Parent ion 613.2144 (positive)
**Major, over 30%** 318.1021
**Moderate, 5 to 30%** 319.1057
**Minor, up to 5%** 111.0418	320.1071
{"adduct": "[2M+Na]+", "neutral_mass": "295.1121", "formula": "C17H14FN3O", "precursor_ion": "C34H28F2N6NaO2+", "instrument": "Bruker timsTOF Pro 2", "collision_energy": "40 eV", "ccs": "263.3"}
